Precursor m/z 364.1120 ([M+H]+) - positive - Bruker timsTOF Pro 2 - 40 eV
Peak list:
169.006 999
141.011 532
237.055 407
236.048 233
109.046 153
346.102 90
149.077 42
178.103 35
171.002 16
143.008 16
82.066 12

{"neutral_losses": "H2O (water) to 346.102", "formula": "C19H19ClFNO3", "smiles": "O=C(O)c1ccc(CN2CCC(O)(Cc3ccc(F)cc3)C2)cc1Cl"}
